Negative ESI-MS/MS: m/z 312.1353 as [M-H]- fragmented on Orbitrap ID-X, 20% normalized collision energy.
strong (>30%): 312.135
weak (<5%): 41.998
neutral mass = 313.1426
formula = C17H19N3O3
fragments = 41.998 CNO-
diagnostic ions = 41.998 = cyanate
smiles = O=C(NCCCNC(=O)c1cccc(OC)c1)c1ccncc1
